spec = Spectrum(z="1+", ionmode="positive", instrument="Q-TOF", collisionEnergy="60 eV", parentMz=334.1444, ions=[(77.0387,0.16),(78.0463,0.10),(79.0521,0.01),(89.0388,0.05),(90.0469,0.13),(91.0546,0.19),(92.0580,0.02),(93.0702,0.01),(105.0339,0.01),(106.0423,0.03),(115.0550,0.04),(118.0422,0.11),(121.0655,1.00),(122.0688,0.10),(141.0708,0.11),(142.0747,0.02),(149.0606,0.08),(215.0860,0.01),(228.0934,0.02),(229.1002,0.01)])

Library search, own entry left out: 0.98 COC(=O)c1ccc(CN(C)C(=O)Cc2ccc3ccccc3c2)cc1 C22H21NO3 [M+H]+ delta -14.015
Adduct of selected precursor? [M+H]+
Which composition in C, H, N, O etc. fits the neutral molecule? C21H19NO3
What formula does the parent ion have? C21H20NO3+
Product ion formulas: 121.0655 C8H9O+, 91.0546 C7H7+, 77.0387 C6H5+
Which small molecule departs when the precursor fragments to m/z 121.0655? C13H11NO2
Are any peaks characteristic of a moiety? 91.0546 = benzyl/tropylium; 77.0387 = phenyl
Compound: methyl 4-{[2-(naphthalen-2-yl)acetamido]methyl}benzoate
Top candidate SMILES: COC(=O)c1ccc(CNC(=O)Cc2ccc3ccccc3c2)cc1
